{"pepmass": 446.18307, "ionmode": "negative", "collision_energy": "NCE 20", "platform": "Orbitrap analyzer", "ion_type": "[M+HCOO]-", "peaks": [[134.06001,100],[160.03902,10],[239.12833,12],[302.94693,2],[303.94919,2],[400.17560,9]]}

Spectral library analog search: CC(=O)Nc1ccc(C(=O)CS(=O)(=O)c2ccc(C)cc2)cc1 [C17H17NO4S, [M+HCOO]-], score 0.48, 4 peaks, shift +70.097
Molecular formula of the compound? C23H23N5O2
In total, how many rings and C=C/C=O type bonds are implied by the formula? 15
Structure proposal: CC(=O)c1cccc(NC(=O)Nc2cccc(-c3ccc(N4CCCC4)nn3)c2)c1
Give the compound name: 3-(3-ACETYLPHENYL)-1-{3-[6-(PYRROLIDIN-1-YL)PYRIDAZIN-3-YL]PHENYL}UREA
